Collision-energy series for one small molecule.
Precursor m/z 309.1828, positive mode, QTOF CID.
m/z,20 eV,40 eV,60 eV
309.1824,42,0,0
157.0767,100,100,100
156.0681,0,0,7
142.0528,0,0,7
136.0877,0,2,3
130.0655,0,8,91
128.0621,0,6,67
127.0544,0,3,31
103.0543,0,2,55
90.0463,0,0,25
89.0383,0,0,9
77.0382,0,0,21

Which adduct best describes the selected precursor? [M+H]+. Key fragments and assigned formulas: 157.0767 C10H9N2+, 130.0655 C9H8N+, 128.0621 C10H8+, 127.0544 C10H7+, 103.0543 C8H7+, 90.0463 C7H6+, 77.0382 C6H5+. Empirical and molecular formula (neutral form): C17H20N6. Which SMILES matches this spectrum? Cc1nc2n(n1)CC(NCc1ccc(-n3cccn3)cc1)CC2.
